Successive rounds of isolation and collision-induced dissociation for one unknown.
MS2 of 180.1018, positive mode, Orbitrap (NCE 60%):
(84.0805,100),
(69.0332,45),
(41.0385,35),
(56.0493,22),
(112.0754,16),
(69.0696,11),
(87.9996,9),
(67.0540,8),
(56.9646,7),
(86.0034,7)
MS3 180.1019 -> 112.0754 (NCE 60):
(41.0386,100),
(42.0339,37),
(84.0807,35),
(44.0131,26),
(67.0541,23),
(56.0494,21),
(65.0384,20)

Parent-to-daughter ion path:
C10H14NO2+ -(C4H4O)-> C6H10NO+
ADDUCT: [M+H-H2O]+
FORMULA: C10H15NO3
SMILES: O=C(O)C1CCCN(C(=O)C2CC2)C1
